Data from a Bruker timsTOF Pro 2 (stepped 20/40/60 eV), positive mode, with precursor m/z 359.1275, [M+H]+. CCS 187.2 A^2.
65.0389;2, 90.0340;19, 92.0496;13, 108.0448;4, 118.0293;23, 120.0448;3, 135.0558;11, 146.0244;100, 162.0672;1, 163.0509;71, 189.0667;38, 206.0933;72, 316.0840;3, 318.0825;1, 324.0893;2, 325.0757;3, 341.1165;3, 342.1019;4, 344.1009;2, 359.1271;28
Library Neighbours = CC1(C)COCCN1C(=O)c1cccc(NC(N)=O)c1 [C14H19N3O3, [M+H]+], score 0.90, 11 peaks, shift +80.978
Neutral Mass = 358.1197
Candidate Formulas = C18H19ClN4O2 (+1.6 ppm), C12H19F4N4O2P (+5.7 ppm), C21H17F3O2 (+6.0 ppm), C12H26N2O6S2 (-8.4 ppm); 96 CHNOPSFCl formulas within 10 ppm
Formula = C18H19ClN4O2
Name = {3-[2-(3-chlorophenyl)piperazine-1-carbonyl]phenyl}urea
Smiles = NC(=O)Nc1cccc(C(=O)N2CCNCC2c2cccc(Cl)c2)c1
